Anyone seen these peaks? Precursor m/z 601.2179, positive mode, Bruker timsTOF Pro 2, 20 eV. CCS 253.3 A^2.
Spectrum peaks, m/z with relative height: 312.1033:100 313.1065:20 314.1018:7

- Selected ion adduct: [2M+Na]+
- Which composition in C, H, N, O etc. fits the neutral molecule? C16H19NO2S
- Fragment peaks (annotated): 312.1033 C16H19NNaO2S+
- Note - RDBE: 8
